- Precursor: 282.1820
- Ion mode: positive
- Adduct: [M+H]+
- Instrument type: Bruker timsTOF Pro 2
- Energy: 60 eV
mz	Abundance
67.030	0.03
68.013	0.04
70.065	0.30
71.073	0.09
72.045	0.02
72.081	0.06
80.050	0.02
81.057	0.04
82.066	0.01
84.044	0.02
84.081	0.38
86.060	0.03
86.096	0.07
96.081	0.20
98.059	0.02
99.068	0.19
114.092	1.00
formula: C14H23N3O3
smiles: CC1CN(CC(=O)Nc2cc(C(C)(C)C)no2)CCO1
